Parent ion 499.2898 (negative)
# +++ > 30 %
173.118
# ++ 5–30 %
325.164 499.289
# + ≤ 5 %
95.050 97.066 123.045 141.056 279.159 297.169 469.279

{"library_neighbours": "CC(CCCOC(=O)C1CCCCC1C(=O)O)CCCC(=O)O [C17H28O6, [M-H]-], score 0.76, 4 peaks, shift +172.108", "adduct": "[M-H]-", "formula": "C26H44O9", "precursor_ion": "C26H43O9-", "fragments": "325.164 C17H25O6-; 279.159 C16H23O4-; 173.118 C9H17O3-; 123.045 C7H7O2-", "np_class": "Polyketides / Linear polyketides / Open-chain polyketides", "name": "Mupirocin", "smiles": "CC(=CC(=O)OCCCCCCCCC(=O)O)CC1OCC(CC2OC2C(C)C(C)O)C(O)C1O", "instrument": "Orbitrap ID-X", "collision_energy": "NCE 30"}
